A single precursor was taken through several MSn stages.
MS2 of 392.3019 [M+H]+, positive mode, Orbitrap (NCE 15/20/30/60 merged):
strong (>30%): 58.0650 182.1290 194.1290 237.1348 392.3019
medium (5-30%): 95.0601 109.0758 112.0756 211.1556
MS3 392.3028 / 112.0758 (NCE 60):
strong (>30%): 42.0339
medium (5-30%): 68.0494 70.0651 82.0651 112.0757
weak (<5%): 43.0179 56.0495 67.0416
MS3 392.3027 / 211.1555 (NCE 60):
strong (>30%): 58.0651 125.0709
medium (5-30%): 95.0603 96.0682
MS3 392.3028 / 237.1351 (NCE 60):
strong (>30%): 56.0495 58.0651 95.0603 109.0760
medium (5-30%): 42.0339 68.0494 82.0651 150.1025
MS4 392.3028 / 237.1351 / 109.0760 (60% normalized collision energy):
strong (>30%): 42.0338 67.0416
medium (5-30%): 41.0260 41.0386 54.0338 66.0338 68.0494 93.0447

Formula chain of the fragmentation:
C21H38N5O2+, minus C15H28N4O gives C6H10NO+
C21H38N5O2+, minus C11H19NO gives C10H19N4O+
C21H38N5O2+, minus C10H21N gives C11H17N4O2+, minus C5H8N2O2 gives C6H9N2+
Q: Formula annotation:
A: C21H37N5O2
Q: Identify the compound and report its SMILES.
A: CCC1(CC)CCC(NC(=O)NCC2OCCN(C)C2c2cnn(C)c2)CC1
